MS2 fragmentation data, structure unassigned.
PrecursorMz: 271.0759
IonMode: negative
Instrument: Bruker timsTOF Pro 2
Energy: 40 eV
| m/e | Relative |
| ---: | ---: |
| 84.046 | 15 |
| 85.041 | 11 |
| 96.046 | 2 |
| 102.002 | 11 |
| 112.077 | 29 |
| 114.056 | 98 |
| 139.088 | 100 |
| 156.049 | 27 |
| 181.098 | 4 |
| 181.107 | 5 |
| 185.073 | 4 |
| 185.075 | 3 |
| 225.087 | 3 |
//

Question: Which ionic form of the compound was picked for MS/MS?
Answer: [M-H]-
Question: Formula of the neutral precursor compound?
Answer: C11H16N2O4S
Question: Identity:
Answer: 1-(3-acetyl-1,3-thiazolidine-4-carbonyl)pyrrolidine-3-carboxylic acid
Question: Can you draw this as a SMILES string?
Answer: C1CC(C(=O)O)CN1C(=O)C1CSCN1C(C)=O
